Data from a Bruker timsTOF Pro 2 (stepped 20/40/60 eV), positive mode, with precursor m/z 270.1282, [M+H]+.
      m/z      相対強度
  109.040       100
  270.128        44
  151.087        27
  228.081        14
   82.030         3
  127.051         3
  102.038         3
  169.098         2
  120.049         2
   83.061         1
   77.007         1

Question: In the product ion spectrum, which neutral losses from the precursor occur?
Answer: C3H6 (propene) to 228.081
Question: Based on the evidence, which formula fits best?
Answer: C12H19N3O2S
Question: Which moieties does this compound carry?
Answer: amide, pyrazole
Question: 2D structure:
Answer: Cc1c(C(=O)N2CCS(=O)CC2)cnn1C(C)C
